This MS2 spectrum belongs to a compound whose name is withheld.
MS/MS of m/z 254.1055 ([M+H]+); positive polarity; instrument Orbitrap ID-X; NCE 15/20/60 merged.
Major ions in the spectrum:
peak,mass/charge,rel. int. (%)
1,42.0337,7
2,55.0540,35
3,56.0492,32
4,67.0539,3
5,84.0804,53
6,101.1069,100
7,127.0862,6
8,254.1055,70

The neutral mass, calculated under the [M+H]+ assumption, is 254.1055 - 1.0073 = 253.0982 Da.
8 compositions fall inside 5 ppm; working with C12H16ClN3O (+0.1 ppm; RDBE 6).
The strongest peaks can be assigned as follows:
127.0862 C6H11N2O+, loss of C6H6ClN
101.1069 C5H13N2+, loss of C7H4ClNO
84.0804 C5H10N+, loss of C7H7ClN2O; tetrahydropyridinium (piperidine type)
67.0539 C5H7+, loss of C7H10ClN3O
56.0492 C3H6N+, loss of C9H11ClN2O
55.0540 C4H7+, loss of C8H10ClN3O
42.0337 C2H4N+, loss of C10H13ClN2O
In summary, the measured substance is O=C(Nc1cccc(Cl)c1)NC1CCNCC1, of composition C12H16ClN3O.
